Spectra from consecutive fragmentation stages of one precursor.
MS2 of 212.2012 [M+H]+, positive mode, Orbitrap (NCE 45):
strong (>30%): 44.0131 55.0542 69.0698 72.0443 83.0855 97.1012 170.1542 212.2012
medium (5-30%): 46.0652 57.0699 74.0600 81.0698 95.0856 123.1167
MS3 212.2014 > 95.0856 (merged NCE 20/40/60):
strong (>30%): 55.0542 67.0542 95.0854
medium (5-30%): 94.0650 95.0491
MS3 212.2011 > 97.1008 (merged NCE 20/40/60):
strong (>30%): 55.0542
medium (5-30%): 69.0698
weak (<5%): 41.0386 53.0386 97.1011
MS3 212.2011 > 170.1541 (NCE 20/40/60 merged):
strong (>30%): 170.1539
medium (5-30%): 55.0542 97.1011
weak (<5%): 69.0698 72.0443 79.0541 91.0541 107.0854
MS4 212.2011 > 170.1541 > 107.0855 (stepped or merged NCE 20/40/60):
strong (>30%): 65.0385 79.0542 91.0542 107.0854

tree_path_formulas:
C13H26NO+ -(C6H15NO)-> C7H11+
C13H26NO+ -(C6H13NO)-> C7H13+
C13H26NO+ -(C3H6)-> C10H20NO+ -(C2H9NO)-> C8H11+
Deduce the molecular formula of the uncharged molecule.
C13H25NO
Best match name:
Ethyl menthane carboxamide
Inferred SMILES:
CCNC(=O)C1CC(C)CCC1C(C)C
